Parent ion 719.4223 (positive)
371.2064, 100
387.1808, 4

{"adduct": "[2M+Na]+", "formula": "C18H28N4O3", "instrument": "Bruker timsTOF Pro 2", "collision_energy": "40 eV", "ccs": "264.4"}
